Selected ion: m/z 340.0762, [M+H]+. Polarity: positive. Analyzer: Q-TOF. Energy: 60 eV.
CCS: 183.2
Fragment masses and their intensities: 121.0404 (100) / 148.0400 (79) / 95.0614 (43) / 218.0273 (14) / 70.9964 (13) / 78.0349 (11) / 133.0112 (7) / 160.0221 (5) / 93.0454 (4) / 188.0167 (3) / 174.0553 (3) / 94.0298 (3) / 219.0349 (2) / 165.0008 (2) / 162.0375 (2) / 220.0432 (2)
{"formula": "C17H13N3O3S", "smiles": "O=C(Cc1csc(-c2ccc3c(c2)OCO3)n1)Nc1cccnc1", "name": "2-[2-(1,3-dioxaindan-5-yl)-1,3-thiazol-4-yl]-N-(pyridin-3-yl)acetamide"}
